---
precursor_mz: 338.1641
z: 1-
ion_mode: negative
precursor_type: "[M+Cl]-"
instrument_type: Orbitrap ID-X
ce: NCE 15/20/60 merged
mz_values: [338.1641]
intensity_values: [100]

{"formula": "C17H25N3O2"}
